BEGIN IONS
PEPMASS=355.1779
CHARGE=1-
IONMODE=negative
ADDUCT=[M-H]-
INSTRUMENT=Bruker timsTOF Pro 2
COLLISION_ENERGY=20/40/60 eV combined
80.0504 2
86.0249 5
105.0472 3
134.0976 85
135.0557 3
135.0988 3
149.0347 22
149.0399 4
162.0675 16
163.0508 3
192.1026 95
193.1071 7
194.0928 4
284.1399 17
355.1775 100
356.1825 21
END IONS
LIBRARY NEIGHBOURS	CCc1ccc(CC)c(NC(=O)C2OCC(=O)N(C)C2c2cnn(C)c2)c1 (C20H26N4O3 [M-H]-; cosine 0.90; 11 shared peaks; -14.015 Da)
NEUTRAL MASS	356.1848
FORMULA	C19H24N4O3
PRECURSOR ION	C19H23N4O3-
FRAGMENTS	284.1399 C16H18N3O2-, 194.0928 C9H12N3O2-, 192.1026 C11H14NO2-, 162.0675 C8H8N3O-, 149.0347 C7H5N2O2-, 134.0976 C9H12N-, 105.0472 C6H5N2-, 86.0249 C3H4NO2-
NAME	rac-(2R,3R)-N-(3-ethyl-4-methylphenyl)-4-methyl-3-(1-methyl-1H-pyrazol-4-yl)-5-oxomorpholine-2-carboxamide
SMILES	CCc1cc(NC(=O)C2OCC(=O)N(C)C2c2cnn(C)c2)ccc1C
